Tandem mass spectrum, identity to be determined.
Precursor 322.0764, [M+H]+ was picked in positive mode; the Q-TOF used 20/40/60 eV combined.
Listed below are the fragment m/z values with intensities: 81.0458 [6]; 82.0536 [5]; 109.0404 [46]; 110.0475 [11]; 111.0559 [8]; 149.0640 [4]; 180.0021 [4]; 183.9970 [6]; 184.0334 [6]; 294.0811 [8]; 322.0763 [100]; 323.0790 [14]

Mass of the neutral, [M+H]+ basis: 322.0764 - 1.0073 = 321.0691 Da
Within 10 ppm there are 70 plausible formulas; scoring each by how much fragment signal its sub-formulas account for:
C11H14F2N3O4P +0.4 ppm, 78%
C15H13ClFN3O2 +3.4 ppm, 84%
C14H13FN3O3P +3.9 ppm, 75%
Fragments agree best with C15H13ClFN3O2, which has 10 rings plus double bonds and a +3.4 ppm error.
Fragment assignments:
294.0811 C14H14ClFN3O+, loss of carbon monoxide (CO)
184.0334 C9H8ClFN+, loss of C6H6N2O2
183.9970 C8H4ClFNO+, loss of C7H10N2O
180.0021 C9H4ClFN+, loss of C6H10N2O2
149.0640 C9H8FN+, loss of C6H6ClN2O2
82.0536 C4H6N2+, loss of C11H8ClFNO2
Which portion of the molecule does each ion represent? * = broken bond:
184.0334 *N1CCCc2ccc(Cl)c(F)c21
149.0640 *c1ccc2c(c1F)N(*)CCC2
Record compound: 7-chloro-8-fluoro-1-(2-methoxypyrimidine-4-carbonyl)-1,2,3,4-tetrahydroquinoline [C15H13ClFN3O2] COc1nccc(C(=O)N2CCCc3ccc(Cl)c(F)c32)n1
